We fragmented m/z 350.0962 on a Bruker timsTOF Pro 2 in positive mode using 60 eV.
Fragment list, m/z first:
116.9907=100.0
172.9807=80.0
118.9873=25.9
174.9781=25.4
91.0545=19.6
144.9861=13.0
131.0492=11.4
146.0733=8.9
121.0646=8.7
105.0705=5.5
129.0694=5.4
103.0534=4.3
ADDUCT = [M+H]+
NEUTRAL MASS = 349.0881
PRECURSOR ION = C18H18ClFNO3+
FRAGMENTS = 172.9807 C7H3ClFO2+; 144.9861 C6H3ClFO+; 131.0492 C9H7O+; 129.0694 C10H9+; 121.0646 C8H9O+; 116.9907 C5H3ClF+; 103.0534 C8H7+; 91.0545 C7H7+
DIAGNOSTIC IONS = 91.0545 = benzyl/tropylium
FORMULA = C18H17ClFNO3
SMILES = COc1ccccc1C1CCN(C(=O)c2cc(F)cc(Cl)c2O)C1
NAME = 2-chloro-4-fluoro-6-[3-(2-methoxyphenyl)pyrrolidine-1-carbonyl]phenol
